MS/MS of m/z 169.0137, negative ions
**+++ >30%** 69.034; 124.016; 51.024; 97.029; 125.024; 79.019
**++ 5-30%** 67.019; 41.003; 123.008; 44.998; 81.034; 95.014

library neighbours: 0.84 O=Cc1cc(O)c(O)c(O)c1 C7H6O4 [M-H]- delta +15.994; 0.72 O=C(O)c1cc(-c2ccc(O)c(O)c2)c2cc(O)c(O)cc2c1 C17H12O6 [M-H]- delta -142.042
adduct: [M-H]-
formula: C7H6O5
precursor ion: C7H5O5-
class: Benzene and substituted derivatives / Benzoic acids and derivatives
name: Gallic acid
smiles: O=C(O)c1cc(O)c(O)c(O)c1
reported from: Vitis vinifera, Camellia sinensis, Terminalia chebula and others
instrument: Orbitrap ID-X
collision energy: NCE 60
